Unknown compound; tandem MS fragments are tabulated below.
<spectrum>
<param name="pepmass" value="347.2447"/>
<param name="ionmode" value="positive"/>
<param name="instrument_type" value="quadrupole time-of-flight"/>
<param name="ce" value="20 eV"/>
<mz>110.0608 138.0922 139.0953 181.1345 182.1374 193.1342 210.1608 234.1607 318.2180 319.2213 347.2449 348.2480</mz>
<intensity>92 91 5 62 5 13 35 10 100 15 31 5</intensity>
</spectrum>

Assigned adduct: [M+H]+. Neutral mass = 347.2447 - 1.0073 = 346.2374 Da.
10 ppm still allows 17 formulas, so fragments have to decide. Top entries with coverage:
C19H30N4O2 +1.6 ppm, 93%
C16H31FN4O3 -1.7 ppm, 88%
C17H35N2O3P -3.2 ppm, 65%
C12H27FN10O +6.0 ppm, 93%
C16H34N4O2S -8.2 ppm, 65%
Tied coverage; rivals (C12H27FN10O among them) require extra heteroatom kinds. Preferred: C19H30N4O2, +1.6 ppm, RDBE 7.
My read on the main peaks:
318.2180 C18H28N3O2+, loss of CH3N
210.1608 C11H20N3O+, loss of C8H11NO
193.1342 C11H17N2O+, loss of C8H14N2O
181.1345 C10H17N2O+, loss of C9H14N2O
138.0922 C8H12NO+, loss of C11H19N3O
110.0608 C6H8NO+, loss of C13H23N3O
Product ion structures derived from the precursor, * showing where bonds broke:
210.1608 *NCC1CCCOC1c1ccnn1CC
193.1342 *CC1CCCOC1c1ccnn1CC
181.1345 *C1CCCOC1c1ccnn1CC
138.0922 *Cc1c(CC)noc1CC
Taken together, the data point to CCc1noc(CC)c1CNCC1CCCOC1c1ccnn1CC (C19H30N4O2).
